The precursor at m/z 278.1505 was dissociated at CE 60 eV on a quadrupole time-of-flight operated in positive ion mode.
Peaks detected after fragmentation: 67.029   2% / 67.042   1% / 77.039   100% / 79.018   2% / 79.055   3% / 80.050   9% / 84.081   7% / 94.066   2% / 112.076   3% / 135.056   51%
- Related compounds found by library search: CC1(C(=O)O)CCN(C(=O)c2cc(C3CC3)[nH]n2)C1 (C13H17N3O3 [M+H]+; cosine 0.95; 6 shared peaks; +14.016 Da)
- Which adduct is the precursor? [M+H]+
- What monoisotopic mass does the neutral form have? 277.1426
- Deduce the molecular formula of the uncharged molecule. C14H19N3O3
- Interpreted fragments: 135.056 C7H7N2O+; 84.081 C5H10N+; 80.050 C5H6N+; 79.055 C6H7+; 77.039 C6H5+
- Translate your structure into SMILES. COC(=O)C1CCN(C(=O)c2cc(C3CC3)[nH]n2)CC1
